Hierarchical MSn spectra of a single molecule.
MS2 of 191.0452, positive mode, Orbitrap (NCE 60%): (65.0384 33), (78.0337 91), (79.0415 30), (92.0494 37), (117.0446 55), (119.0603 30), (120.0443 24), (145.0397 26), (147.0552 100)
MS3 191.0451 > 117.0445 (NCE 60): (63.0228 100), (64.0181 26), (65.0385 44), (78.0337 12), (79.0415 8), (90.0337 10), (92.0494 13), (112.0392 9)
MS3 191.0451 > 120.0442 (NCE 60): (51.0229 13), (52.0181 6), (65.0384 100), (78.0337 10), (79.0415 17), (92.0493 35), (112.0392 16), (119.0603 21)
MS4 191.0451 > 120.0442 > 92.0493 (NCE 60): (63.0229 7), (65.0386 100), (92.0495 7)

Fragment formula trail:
C9H7N2O3+ -(C2H2O3)-> C7H5N2+
Adduct: [M+H]+
Formula: C9H6N2O3
Class: Diazanaphthalenes
Smiles: n1ccc2[nH]cc(C(=O)O)c(=O)c2c1
Name: 4-HYDROXY-1,6-NAPHTHYRIDINE-3-CARBOXYLIC ACID
